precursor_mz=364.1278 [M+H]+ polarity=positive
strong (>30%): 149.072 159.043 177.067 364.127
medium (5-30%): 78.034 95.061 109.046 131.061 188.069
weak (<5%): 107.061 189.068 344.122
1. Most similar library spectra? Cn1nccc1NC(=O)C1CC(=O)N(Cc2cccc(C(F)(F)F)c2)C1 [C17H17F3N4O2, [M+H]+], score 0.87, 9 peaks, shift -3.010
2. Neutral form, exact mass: 363.1195
3. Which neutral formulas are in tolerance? C8H17F4N9OS (-2.1 ppm), C18H16F3N3O2 (+2.9 ppm), C12H18F5N3O4 (-3.4 ppm), C20H17N3O4 (-3.8 ppm); 97 CHNOPSFCl formulas within 10 ppm
4. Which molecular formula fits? C18H16F3N3O2
5. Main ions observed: 188.069 C9H9F3N+, 177.067 C9H9N2O2+, 159.043 C8H6F3+, 107.061 C6H7N2+, 95.061 C5H7N2+, 78.034 C5H4N+
6. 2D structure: O=C(Nc1ccccn1)C1CC(=O)N(Cc2cccc(C(F)(F)F)c2)C1
7. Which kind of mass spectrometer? Bruker timsTOF Pro 2
8. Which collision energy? 20/40/60 eV combined
9. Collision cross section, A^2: 174.6
